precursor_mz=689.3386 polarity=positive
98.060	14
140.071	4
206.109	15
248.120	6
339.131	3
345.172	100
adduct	[2M+H]+
formula	C18H21FN4O2
fragments	345.172 C18H22FN4O2+, 248.120 C13H15FN3O+, 98.060 C5H8NO+
smiles	N#Cc1ccc(N2CCN(C(=O)CC3CCCC(=O)N3)CC2)c(F)c1
instrument	Bruker timsTOF Pro 2
collision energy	20/40/60 eV combined
ccs	253.7
